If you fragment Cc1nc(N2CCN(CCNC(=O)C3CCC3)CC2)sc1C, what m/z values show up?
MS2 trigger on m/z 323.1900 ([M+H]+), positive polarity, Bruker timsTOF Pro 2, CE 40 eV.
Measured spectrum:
+++ (above 30% of base peak): 126.0919 [C7H12NO+], 98.0605 [C5H8NO+]
++ (5-30%): 155.0644 [C7H11N2S+], 198.1069 [C9H16N3S+], 181.0799 [C9H13N2S+]
+ (below 5%): 224.1223 [C11H18N3S+], 129.0487 [C5H9N2S+], 195.0827
Collision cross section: 184.0
